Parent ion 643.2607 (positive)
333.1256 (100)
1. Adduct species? [2M+Na]+
2. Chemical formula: C15H22N2O3S
3. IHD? 6
4. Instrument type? Bruker timsTOF Pro 2
5. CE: 20 eV
6. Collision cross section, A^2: 242.8
